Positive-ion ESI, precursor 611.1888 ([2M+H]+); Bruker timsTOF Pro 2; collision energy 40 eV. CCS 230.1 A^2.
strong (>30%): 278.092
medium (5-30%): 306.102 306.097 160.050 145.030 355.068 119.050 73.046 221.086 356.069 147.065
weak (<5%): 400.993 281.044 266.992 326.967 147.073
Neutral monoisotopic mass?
305.0913
Give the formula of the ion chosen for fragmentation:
C32H23N10O4+
Which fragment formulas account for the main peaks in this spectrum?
306.097 C16H12N5O2+; 145.030 C9H5O2+; 119.050 C8H7O+
What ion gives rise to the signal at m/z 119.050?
C8H7O+
Identify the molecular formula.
C16H11N5O2
How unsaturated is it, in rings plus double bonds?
14
Which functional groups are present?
amide; benzene ring; furan
Chemical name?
N-[3-(1H-1,2,3,4-tetrazol-5-yl)phenyl]-1-benzofuran-2-carboxamide
Enter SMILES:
O=C(Nc1cccc(-c2nn[nH]n2)c1)c1cc2ccccc2o1
